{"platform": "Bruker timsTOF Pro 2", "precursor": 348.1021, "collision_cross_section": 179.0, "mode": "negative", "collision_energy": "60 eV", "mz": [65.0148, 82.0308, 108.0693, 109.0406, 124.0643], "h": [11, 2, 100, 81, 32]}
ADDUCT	[M-H]-
NEUTRAL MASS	349.1096
PRECURSOR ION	C16H18N3O4S-
FRAGMENTS	108.0693 C6H8N2-; 65.0148 C3HN2-
FORMULA	C16H19N3O4S
RDBE	9
GROUPS	carboxylic acid, aniline nitrogen, sulfonamide, benzene ring, imidazole
SMILES	CC(C)c1nc(S(=O)(=O)N2CCCc3cc(C(=O)O)ccc32)c[nH]1
NAME	1-{[2-(propan-2-yl)-1H-imidazol-4-yl]sulfonyl}-1,2,3,4-tetrahydroquinoline-6-carboxylic acid
